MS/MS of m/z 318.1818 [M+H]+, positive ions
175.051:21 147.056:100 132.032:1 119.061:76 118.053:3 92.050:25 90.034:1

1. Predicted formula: C17H23N3O3
2. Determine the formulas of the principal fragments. 175.051 C9H7N2O2+; 147.056 C8H7N2O+; 119.061 C7H7N2+; 92.050 C6H6N+
3. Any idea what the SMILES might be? CC(C)CC1COCCN1C(=O)c1ccc2c(c1)[nH]c(=O)n2C
4. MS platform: Bruker timsTOF Pro 2
5. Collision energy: 60 eV
6. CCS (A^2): 179.5
